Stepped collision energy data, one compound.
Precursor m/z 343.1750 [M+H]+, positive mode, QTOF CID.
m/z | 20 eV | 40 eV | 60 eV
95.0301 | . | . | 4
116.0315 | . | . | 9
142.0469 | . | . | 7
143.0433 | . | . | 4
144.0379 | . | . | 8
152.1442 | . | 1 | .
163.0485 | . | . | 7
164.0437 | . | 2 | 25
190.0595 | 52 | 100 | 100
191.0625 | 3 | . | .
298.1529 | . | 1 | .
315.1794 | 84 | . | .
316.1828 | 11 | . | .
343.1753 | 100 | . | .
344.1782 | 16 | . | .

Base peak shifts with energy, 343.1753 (C16H22F3N4O+) first, then 190.0595 (C7H7F3N3+) at the top of the ramp.
{"fragments": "315.1794 C15H22F3N4+; 190.0595 C7H7F3N3+; 164.0437 C5H5F3N3+", "formula": "C16H21F3N4O", "smiles": "C1CCC(CC2C(=O)NCCN2c2ccc(C(F)(F)F)nn2)CC1"}
